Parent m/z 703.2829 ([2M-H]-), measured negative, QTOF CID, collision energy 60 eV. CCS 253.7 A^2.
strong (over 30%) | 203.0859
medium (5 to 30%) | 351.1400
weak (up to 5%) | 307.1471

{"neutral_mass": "352.1457", "precursor_ion": "C34H47N4O8S2-", "fragments": "203.0859 C8H15N2O2S-", "formula": "C17H24N2O4S", "rdbe": "7", "groups": "carboxylic acid, tertiary amine, sulfonamide, benzene ring, pyrrolidine", "smiles": "Cc1cc(C(=O)O)cc(S(=O)(=O)N2CCC(N3CCCC3)C2)c1C"}
